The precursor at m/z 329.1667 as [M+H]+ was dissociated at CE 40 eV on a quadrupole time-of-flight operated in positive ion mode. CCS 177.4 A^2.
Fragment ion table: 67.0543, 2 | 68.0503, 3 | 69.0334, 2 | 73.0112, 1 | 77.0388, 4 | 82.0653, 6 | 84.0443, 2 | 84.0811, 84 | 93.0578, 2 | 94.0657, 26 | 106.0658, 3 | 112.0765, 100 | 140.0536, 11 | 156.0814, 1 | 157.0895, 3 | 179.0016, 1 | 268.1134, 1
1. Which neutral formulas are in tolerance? C10H24N4O8 (0.0 ppm), C19H21FN2O2 (+2.2 ppm), C12H26F2N4S2 (+8.3 ppm); 42 CHNOPSFCl formulas within 10 ppm
2. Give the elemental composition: C19H21FN2O2
3. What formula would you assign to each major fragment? 112.0765 C6H10NO+; 94.0657 C6H8N+; 84.0811 C5H10N+; 82.0653 C5H8N+; 77.0388 C6H5+
4. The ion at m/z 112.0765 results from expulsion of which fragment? C13H12FNO
5. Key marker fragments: 84.0811 = tetrahydropyridinium (piperidine type); 77.0388 = phenyl
6. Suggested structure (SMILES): O=C(Nc1cccc(COc2cccc(F)c2)c1)C1CCNCC1
